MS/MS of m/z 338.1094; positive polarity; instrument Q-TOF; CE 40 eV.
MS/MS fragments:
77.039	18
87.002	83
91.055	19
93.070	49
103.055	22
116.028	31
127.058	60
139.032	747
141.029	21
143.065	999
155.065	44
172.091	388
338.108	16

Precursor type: [M+H]+
Q: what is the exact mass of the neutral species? 337.1016
Which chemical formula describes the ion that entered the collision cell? C16H21ClN3OS+
Which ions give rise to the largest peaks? 172.091 C7H14N3S+; 143.065 C6H11N2S+; 139.032 C6H7N2S+; 93.070 C7H9+; 87.002 C2H3N2S+
Assign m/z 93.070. C7H9+
What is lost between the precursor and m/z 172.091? C9H7ClO
Which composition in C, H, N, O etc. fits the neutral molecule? C16H20ClN3OS
Index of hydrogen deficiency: 8
Predicted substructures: amide, benzene ring, aryl chloride
Top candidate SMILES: CC(C)(C)c1nnc(CNC(=O)Cc2ccc(C)c(Cl)c2)s1
